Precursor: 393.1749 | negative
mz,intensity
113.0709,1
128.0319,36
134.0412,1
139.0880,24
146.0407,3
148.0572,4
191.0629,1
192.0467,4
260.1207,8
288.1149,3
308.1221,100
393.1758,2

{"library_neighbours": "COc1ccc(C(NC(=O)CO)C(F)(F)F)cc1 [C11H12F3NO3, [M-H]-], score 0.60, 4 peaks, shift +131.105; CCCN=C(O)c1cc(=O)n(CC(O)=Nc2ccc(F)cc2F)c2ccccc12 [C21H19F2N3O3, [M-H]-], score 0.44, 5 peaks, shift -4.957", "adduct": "[M-H]-", "neutral_mass": "394.1816", "formula": "C19H24F2N4O3", "groups": "amide, lactam, urea, benzene ring, pyrrolidine, aryl fluoride", "smiles": "CC(C)NC(=O)N1CCCC1C(=O)NC1CCN(c2c(F)cccc2F)C1=O", "instrument": "Bruker timsTOF Pro 2", "collision_energy": "20/40/60 eV combined", "ccs": "196.3"}
